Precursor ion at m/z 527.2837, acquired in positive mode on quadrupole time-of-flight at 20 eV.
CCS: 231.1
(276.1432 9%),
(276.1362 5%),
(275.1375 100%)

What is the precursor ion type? [2M+Na]+. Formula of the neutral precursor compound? C13H20N2O3. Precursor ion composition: C26H40N4NaO6+. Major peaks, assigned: 275.1375 C13H20N2NaO3+.
